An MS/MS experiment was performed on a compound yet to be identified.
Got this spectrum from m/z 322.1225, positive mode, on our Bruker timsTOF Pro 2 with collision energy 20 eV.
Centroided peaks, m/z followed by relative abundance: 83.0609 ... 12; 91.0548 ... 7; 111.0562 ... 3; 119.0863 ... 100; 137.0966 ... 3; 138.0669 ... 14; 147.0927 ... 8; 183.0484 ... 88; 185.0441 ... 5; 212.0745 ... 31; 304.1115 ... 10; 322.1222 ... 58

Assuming [M+H]+, subtracting the adduct gives 322.1225 - 1.0073 = 321.1152 Da for the neutral.
51 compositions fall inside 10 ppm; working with C15H19N3O3S (+1.6 ppm; RDBE 8).
Fragment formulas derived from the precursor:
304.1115 C15H18N3O2S+, loss of water (H2O)
212.0745 C10H14NO2S+, loss of C5H6N2O
183.0484 C9H11O2S+, loss of C6H9N3O
138.0669 C6H8N3O+, loss of C9H12O2S
119.0863 C9H11+, loss of C6H9N3O3S
91.0548 C7H7+, loss of C8H13N3O3S; benzyl/tropylium
83.0609 C4H7N2+, loss of C11H13NO3S
Fragment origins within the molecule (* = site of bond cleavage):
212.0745 *CNS(=O)(=O)c1cccc(C(C)C)c1
183.0484 *S(=O)(=O)c1cccc(C(C)C)c1
138.0669 *NCc1nc(C2CC2)no1
119.0863 *c1cccc(C(C)C)c1
The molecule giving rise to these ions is CC(C)c1cccc(S(=O)(=O)NCc2nc(C3CC3)no2)c1 (C15H19N3O3S).
